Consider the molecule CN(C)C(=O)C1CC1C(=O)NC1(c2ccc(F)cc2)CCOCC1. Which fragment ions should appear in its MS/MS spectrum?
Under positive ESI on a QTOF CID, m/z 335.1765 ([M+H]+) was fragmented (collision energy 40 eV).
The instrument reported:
- major, > 30 %: 140.0710
- moderate, 5–30 %: 149.0768; 109.0454; 121.0453; 123.0610; 135.0613; 112.0763; 179.0875
